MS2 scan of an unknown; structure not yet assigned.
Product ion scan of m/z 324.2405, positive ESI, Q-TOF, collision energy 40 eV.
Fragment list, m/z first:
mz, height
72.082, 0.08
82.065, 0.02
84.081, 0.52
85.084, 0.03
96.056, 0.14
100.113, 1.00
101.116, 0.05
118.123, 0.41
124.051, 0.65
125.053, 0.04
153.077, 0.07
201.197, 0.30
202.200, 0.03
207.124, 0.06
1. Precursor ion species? [M+H]+
2. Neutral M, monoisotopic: 323.2321
3. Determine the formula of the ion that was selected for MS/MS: C16H30N5O2+
4. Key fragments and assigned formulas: 124.051 C5H6N3O+; 100.113 C6H14N+; 84.081 C5H10N+
5. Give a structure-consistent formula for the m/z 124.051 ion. C5H6N3O+
6. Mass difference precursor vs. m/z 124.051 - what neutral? C11H24N2O
7. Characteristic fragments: 84.081 = tetrahydropyridinium (piperidine type)
8. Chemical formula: C16H29N5O2
9. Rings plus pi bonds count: 5
10. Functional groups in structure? amide; tertiary amine; piperidine
11. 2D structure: c1(CC(=O)N2CCC(OCCN(CC)CC)CC2)nc(C)n[nH]1
